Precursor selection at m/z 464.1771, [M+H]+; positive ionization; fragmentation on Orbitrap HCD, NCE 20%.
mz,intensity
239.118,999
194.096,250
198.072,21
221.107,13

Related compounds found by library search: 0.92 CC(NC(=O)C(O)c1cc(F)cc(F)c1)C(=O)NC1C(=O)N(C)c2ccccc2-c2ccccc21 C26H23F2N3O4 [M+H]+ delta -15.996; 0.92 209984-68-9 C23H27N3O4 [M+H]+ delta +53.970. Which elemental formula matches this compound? C26H23F2N3O3. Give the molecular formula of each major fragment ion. 239.118 C15H15N2O+, 194.096 C14H12N+. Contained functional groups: amide, lactam, benzene ring, aryl fluoride. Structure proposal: CC(NC(=O)Cc1cc(F)cc(F)c1)C(=O)NC1C(=O)N(C)c2ccccc2-c2ccccc21.
